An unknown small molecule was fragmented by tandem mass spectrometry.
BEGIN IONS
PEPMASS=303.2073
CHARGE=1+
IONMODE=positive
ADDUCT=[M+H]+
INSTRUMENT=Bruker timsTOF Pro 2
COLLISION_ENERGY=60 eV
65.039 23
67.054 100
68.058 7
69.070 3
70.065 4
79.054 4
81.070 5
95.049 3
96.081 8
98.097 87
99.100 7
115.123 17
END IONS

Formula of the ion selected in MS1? C18H27N2O2+. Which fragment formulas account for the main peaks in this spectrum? 98.097 C6H12N+, 67.054 C5H7+, 65.039 C5H5+. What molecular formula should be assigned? C18H26N2O2. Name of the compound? N-{[(3S)-1-(cyclopent-3-ene-1-carbonyl)piperidin-3-yl]methyl}cyclopent-3-ene-1-carboxamide. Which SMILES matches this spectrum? O=C(NCC1CCCN(C(=O)C2CC=CC2)C1)C1CC=CC1.
